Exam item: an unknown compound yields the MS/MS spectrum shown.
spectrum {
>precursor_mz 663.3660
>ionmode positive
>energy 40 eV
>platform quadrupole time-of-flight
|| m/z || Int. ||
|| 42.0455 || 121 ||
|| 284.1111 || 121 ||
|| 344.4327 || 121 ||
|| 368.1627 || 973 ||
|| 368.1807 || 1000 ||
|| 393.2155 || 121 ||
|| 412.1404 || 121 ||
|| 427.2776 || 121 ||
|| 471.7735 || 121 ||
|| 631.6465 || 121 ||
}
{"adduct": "[2M+H]+", "formula": "C17H22FN5O", "smiles": "n1c(C(=O)N2CCCNCC2)nc(C(C)C)n1-c1ccccc1F", "name": "1-[1-(2-fluorophenyl)-5-(propan-2-yl)-1H-1,2,4-triazole-3-carbonyl]-1,4-diazepane"}
